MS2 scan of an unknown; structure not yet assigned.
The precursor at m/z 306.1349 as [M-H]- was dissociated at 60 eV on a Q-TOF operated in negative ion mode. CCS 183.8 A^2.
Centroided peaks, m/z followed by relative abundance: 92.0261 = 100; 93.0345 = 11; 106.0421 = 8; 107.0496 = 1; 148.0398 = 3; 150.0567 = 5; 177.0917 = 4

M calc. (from [M-H]-): 306.1349 + 1.0073 = 307.1422 Da
Mass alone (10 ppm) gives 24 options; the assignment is C16H21NO5, error +0.7 ppm, RDBE 7.
Main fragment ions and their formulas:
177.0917 C11H13O2-, loss of C5H7NO3
150.0567 C8H8NO2-, loss of C8H12O3
106.0421 C7H6O-, loss of C9H14NO4
93.0345 C6H5O-, loss of C10H15NO4
92.0261 C6H4O-, loss of C10H16NO4
Assign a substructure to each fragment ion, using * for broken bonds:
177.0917 *c1cccc(OCC2CCCO2)c1
150.0567 *Oc1cccc(C(=O)N(*)C)c1
106.0421 *COc1cccc(*)c1
93.0345 *Oc1cccc(*)c1
Verdict: CN(CCC(=O)O)C(=O)c1cccc(OCC2CCCO2)c1 (formula C16H21NO5).
